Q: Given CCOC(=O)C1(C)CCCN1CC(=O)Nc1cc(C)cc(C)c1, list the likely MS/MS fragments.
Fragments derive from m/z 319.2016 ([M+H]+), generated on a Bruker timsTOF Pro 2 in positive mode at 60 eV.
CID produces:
Mass: 82.066, 84.082, 94.065, 95.050, 96.081, 98.097, 112.113, 114.092, 124.077, 134.097, 142.124, 147.069
rel. int.: 6, 37, 6, 8, 100, 13, 16, 30, 13, 24, 38, 6
